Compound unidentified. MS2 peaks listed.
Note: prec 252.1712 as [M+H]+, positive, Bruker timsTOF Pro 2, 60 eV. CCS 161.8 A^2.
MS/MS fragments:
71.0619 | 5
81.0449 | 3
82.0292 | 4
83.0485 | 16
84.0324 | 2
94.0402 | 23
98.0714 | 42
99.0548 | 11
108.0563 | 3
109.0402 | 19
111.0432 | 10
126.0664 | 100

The [M+H]+ assignment implies a neutral mass of 252.1712 - 1.0073 = 251.1639 Da.
Within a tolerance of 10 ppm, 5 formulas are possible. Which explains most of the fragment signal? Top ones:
C13H21N3O2 +2.2 ppm, 100%
C10H22FN3O3 -2.4 ppm, 3%
C11H26NO3P -4.4 ppm, 80%
C12H26ClNO2 -5.1 ppm, 19%
C8H22ClN7 +5.6 ppm, 14%
Taking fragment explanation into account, C13H21N3O2 ranks highest (+2.2 ppm; RDBE 5).
My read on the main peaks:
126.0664 C5H8N3O+, loss of C8H14O
109.0402 C5H5N2O+, loss of C8H17NO
98.0714 C4H8N3+, loss of C9H14O2
94.0402 C4H4N3+, loss of C9H18O2
83.0485 C5H7O+, loss of C8H15N3O
Identification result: N-(4-methyl-3-oxo-3,4-dihydropyrazin-2-yl)-2-propylpentanamide (C13H21N3O2) with SMILES n1ccn(C)c(=O)c1NC(=O)C(CCC)CCC.
